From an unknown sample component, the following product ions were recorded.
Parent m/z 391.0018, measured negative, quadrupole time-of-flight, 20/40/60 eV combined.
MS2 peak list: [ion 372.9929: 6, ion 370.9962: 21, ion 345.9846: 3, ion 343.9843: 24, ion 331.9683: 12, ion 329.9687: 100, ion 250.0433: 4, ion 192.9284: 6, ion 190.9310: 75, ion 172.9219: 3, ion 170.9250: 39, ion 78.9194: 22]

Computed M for [M-H]-: 391.0018 + 1.0073 = 392.0091
Allowing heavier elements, C16H11BrF2N4O fits at +1.7 ppm (RDBE 12).
MS2 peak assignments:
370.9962 C16H9BrFN4O-, loss of hydrogen fluoride (FH)
343.9843 C15H8BrFN3O-, loss of CH2FN
190.9310 C6H2BrF2-, loss of C10H8N4O
170.9250 C6HBrF-, loss of C10H9FN4O
78.9194 Br-, loss of C16H10F2N4O; bromide
Annotated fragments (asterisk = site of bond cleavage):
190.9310 *c1c(F)cc(Br)cc1F
Identity: 4-bromo-2,6-difluoro-N-(3-methyl-1-phenyl-1H-1,2,4-triazol-5-yl)benzamide, C16H11BrF2N4O, structure Cc1nc(NC(=O)c2c(F)cc(Br)cc2F)n(-c2ccccc2)n1.
